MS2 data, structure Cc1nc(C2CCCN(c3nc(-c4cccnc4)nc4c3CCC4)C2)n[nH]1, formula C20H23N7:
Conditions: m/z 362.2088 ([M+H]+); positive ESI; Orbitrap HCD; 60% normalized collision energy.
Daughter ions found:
(94.065 9); (109.076 13); (110.060 10); (110.071 5); (121.076 6); (122.071 6); (122.096 6); (135.079 10); (136.087 10); (150.103 100); (196.087 22); (213.114 66); (225.114 26); (239.129 7); (251.129 7); (279.161 9)
